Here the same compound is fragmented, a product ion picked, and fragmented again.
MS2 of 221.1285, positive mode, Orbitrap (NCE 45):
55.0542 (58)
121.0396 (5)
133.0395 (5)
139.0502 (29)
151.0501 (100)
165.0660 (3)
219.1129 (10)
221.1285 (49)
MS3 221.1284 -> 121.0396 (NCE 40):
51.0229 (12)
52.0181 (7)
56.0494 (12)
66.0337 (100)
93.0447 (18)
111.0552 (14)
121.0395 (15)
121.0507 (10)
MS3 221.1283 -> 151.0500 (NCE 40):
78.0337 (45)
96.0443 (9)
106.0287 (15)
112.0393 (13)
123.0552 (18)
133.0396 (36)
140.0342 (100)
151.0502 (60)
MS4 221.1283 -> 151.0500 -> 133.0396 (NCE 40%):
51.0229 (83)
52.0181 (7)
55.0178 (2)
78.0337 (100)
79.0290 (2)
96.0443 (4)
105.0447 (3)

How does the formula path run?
C12H17N2O2+ -(C6H12O)-> C6H5N2O+
C12H17N2O2+ -(C5H10)-> C7H7N2O2+ -(H2O)-> C7H5N2O+
Adduct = [M+H]+
Formula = C12H16N2O2
Smiles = O=C(O)c1ccc(N2CCCCCC2)nc1
Name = 6-(azepan-1-yl)pyridine-3-carboxylic acid
